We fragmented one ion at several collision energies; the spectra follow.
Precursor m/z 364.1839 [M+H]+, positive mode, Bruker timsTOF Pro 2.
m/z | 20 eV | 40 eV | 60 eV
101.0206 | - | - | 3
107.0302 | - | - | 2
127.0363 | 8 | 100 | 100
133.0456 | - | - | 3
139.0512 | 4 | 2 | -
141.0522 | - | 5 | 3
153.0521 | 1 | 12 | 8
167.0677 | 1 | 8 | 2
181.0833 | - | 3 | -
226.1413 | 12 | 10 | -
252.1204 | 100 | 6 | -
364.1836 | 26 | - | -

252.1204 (C14H16F2NO+) dominates at low energy and 127.0363 (C7H5F2+) at high energy.
Q: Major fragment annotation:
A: 252.1204 C14H16F2NO+, 226.1413 C13H18F2N+, 153.0521 C9H7F2+, 127.0363 C7H5F2+
Q: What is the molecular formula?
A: C19H23F2N3O2
Q: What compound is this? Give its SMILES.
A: Cc1cc(CNC(=O)N2CCC(CCc3ccc(F)cc3F)CC2)no1
Q: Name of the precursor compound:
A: 4-[2-(2,4-difluorophenyl)ethyl]-N-[(5-methyl-1,2-oxazol-3-yl)methyl]piperidine-1-carboxamide
